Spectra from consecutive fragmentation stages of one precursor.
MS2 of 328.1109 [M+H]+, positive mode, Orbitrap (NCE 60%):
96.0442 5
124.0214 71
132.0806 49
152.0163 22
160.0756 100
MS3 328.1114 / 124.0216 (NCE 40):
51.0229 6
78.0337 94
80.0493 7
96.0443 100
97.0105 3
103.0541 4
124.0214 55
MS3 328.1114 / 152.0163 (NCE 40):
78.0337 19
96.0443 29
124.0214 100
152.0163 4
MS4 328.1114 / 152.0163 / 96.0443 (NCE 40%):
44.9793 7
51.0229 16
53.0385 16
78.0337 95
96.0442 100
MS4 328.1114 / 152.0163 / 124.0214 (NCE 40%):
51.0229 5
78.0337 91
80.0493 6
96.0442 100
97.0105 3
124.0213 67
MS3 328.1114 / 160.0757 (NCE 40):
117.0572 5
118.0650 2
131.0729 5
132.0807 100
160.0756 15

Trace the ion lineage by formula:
C17H18N3O2S+, minus C11H12N2O2 gives C6H6NS+
C17H18N3O2S+, minus C10H12N2O gives C7H6NOS+, minus C2S gives C5H6NO+
C17H18N3O2S+, minus C10H12N2O gives C7H6NOS+, minus CO gives C6H6NS+
C17H18N3O2S+, minus C7H8N2OS gives C10H10NO+
{"formula": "C17H17N3O2S", "smiles": "O=C(CSc1ccccn1)NCc1ccc2c(c1)CCC(=O)N2"}
